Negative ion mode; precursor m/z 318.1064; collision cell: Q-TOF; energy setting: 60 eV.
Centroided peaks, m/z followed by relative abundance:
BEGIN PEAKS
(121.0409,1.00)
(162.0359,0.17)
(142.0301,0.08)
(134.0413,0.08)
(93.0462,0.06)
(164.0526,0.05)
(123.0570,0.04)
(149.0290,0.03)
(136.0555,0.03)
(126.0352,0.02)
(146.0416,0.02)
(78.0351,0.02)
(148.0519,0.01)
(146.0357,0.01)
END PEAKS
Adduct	[M-H]-
Neutral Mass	319.1132
Precursor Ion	C16H14F2N3O2-
Fragments	162.0359 C9H5FNO-, 142.0301 C9H4NO-, 121.0409 C6H5N2O-
Formula	C16H15F2N3O2
Rdbe	10
Groups	amide; benzene ring; pyrimidine; aryl fluoride
Smiles	O=C(CCc1cc(F)ccc1F)N1CCc2nc[nH]c(=O)c2C1
